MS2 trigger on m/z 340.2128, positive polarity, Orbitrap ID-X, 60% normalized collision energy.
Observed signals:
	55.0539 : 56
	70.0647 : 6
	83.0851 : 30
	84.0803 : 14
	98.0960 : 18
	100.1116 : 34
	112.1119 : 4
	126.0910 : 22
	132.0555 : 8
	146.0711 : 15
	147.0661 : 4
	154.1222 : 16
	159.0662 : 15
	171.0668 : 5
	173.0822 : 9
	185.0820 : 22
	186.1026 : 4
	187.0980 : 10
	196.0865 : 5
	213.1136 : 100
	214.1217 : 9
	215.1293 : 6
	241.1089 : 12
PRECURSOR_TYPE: [M+H]+
State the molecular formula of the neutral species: C19H25N5O
Deduced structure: C1CCN(C(=O)C2CCCN(c3cnc4nccnc4c3)C2)CC1C
Compound: 3-(3-METHYLPIPERIDINE-1-CARBONYL)-1-{PYRIDO[2,3-B]PYRAZIN-7-YL}PIPERIDINE
